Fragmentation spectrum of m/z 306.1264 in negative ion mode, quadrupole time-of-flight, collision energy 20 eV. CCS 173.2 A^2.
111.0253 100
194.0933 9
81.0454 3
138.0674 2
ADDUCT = [M-H]-
NEUTRAL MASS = 307.1332
FORMULA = C15H18FN3O3
RDBE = 8
SMILES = Cc1cnn(CC(=O)NCC(O)COc2ccc(F)cc2)c1
